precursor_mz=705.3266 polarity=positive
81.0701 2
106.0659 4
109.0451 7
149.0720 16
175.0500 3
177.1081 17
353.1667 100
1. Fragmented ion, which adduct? [2M+H]+
2. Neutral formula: C21H21FN2O2
3. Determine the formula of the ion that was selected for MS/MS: C42H43F2N4O4+
4. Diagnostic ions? 109.0451 = fluorobenzyl
5. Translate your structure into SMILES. O=C1NCc2ccc(NC(=O)C3(c4cccc(F)c4)CCCCC3)cc21
6. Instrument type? Bruker timsTOF Pro 2
7. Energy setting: 60 eV
8. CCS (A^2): 253.1
